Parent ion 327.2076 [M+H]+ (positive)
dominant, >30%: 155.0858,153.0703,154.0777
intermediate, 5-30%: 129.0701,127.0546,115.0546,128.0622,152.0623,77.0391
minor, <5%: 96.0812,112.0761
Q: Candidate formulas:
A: C13H26N8S (+0.6 ppm), C20H26N2O2 (+2.7 ppm), C19H31ClO2 (-2.9 ppm), C15H32FO4P (-5.8 ppm), C13H23FN8O (+7.5 ppm); 27 CHNOPSFCl formulas within 10 ppm
Q: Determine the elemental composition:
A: C20H26N2O2
Q: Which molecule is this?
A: 2-{3-hydroxy-1-[2-(naphthalen-2-yl)ethyl]piperidin-3-yl}-N-methylacetamide
Q: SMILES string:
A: CNC(=O)CC1(O)CCCN(CCc2ccc3ccccc3c2)C1
Q: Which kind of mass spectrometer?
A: Bruker timsTOF Pro 2
Q: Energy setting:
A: 60 eV
